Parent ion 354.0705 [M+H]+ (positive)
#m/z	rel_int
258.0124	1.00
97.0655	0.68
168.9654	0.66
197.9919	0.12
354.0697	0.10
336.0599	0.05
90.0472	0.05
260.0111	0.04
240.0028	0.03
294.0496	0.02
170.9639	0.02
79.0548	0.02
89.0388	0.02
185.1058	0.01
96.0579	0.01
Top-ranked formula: C16H20BrNO3. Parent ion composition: C16H21BrNO3+. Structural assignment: CC1(C)CC1C(=O)N(CCC(=O)O)Cc1cccc(Br)c1. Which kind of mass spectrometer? Bruker timsTOF Pro 2. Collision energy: 20/40/60 eV combined. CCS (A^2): 171.8.
